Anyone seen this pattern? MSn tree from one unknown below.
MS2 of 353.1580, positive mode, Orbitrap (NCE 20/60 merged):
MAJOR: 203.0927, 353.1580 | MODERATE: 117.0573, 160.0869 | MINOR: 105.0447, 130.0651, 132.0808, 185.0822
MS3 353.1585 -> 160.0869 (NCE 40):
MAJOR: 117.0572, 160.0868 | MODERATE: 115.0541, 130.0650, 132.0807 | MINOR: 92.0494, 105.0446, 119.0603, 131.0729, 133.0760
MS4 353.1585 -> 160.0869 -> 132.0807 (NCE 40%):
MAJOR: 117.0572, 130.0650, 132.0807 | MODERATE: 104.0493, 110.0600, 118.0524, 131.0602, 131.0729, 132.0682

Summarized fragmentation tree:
C17H20F3N4O+ -(C8H10F3NO)-> C9H10N3+ -(N2)-> C9H10N+
Adduct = [M+H]+
Formula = C17H19F3N4O
Smiles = Cn1nc(-c2cccnc2)cc1C(=O)NC1(C(F)(F)F)CCCCC1
